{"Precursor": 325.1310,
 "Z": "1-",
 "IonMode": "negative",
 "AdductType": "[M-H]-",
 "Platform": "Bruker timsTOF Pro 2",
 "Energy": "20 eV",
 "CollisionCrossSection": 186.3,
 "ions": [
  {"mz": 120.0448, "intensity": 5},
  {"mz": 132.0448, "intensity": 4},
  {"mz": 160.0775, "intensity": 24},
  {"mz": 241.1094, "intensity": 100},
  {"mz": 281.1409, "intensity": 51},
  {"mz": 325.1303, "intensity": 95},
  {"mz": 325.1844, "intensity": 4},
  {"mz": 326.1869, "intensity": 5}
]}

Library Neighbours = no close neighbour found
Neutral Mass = 326.1379
Formula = C17H18N4O3
Fragments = 281.1409 C16H17N4O-, 241.1094 C13H13N4O-, 132.0448 C8H6NO-, 120.0448 C7H6NO-
Neutral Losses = CO2 (carbon dioxide) to 281.1409
Groups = carboxylic acid; amide; benzene ring
Smiles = O=C(O)c1cccc(C(=O)NCc2nnc(C3CC3)n2C2CC2)c1
